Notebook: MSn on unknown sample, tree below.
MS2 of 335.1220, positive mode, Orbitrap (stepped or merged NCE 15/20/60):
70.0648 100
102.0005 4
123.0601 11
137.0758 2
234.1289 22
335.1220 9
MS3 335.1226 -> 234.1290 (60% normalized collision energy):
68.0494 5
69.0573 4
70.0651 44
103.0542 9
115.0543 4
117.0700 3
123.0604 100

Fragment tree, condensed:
C17H20FN2O2S+ -(C3H3NOS)-> C14H17FNO+
{"adduct": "[M+H]+", "formula": "C17H19FN2O2S", "name": "3-(3-fluoro-4-methylphenyl)-1-[3-(1,3-thiazol-2-yloxy)pyrrolidin-1-yl]propan-1-one", "smiles": "C1CC(Oc2nccs2)CN1C(=O)CCc1ccc(C)c(F)c1"}
